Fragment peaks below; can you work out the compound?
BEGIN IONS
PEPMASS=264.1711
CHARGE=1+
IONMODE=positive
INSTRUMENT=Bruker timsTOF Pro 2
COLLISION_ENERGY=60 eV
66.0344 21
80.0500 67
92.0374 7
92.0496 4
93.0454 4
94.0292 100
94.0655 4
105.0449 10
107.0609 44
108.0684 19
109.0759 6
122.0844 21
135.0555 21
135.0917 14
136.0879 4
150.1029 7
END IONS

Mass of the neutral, [M+H]+ basis: 264.1711 - 1.0073 = 263.1638 Da
Formula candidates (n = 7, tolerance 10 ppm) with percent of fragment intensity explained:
C7H21N9S -0.9 ppm, 39%
C14H21N3O2 +1.7 ppm, 100%
C12H26NO3P -4.6 ppm, 25%
C9H22ClN7 +4.9 ppm, 34%
C7H18FN9O +7.6 ppm, 48%
C14H21N3O2 was retained as the molecular formula: +1.7 ppm, RDBE 6, best fragment agreement.
Interpretation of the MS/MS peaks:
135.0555 C7H7N2O+, loss of C7H15NO
108.0684 C6H8N2+, loss of C8H14NO2
107.0609 C6H7N2+, loss of C8H15NO2
80.0500 C5H6N+, loss of C9H16N2O2
66.0344 C4H4N+, loss of C10H18N2O2
Product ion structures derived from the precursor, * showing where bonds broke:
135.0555 *C(=O)c1cnc(C)nc1C
108.0684 *c1cnc(C)nc1C
107.0609 *c1cnc(C)nc1C
Identified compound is 4-(2,4-dimethylpyrimidine-5-carbonyl)-3-ethyl-3-methylmorpholine; C14H21N3O2; CCC1(C)COCCN1C(=O)c1cnc(C)nc1C
Note: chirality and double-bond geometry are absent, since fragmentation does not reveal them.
